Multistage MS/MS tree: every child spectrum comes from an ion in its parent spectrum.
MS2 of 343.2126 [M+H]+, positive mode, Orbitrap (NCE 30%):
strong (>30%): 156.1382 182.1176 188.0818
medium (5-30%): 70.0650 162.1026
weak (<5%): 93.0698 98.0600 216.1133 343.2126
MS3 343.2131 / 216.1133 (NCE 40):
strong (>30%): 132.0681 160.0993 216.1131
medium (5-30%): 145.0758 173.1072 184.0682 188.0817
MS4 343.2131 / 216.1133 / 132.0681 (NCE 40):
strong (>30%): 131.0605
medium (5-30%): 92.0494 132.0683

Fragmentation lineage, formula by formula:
C19H27N4O2+, minus C7H13NO gives C12H14N3O+, minus C4H6NO gives C8H8N2+
{"formula": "C19H26N4O2", "smiles": "CCn1ncc2ccc(NC(=O)N3CCCC3C3CCOCC3)cc21"}
